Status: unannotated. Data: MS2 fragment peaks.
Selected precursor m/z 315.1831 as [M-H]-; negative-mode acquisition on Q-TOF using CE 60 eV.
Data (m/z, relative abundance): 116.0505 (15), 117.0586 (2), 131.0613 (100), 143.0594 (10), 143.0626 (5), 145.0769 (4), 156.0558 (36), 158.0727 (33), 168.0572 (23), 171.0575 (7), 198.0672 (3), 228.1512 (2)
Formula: C17H24N4O2
Smiles: Cc1cccc2ncnc(NC(CC(C)C)C(=O)NCCO)c12
